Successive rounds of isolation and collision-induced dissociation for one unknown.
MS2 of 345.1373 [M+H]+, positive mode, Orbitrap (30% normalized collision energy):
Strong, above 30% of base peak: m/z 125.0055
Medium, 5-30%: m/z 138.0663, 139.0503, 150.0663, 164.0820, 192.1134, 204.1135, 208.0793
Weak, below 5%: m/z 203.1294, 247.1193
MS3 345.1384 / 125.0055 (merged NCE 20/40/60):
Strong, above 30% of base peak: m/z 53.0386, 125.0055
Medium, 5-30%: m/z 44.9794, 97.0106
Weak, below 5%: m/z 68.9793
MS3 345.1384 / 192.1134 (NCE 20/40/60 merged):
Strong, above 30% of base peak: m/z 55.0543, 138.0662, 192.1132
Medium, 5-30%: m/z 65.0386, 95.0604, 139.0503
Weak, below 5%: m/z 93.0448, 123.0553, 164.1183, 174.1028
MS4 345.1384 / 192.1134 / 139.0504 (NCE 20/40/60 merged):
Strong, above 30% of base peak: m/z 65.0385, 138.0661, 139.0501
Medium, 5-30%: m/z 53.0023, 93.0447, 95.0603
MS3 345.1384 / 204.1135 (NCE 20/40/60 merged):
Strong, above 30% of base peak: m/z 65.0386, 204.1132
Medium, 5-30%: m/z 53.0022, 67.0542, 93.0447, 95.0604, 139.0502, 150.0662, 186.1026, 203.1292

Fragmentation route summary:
C17H21N4O2S+, minus C11H16N4O gives C6H5OS+
C17H21N4O2S+, minus C7H7NOS gives C10H14N3O+
C17H21N4O2S+, minus C6H7NOS gives C11H14N3O+
Q: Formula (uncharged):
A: C17H20N4O2S
Q: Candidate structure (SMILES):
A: Cc1ccc(C(=O)NC(C)C2CN(C(=O)c3ccc(C)s3)C2)nn1
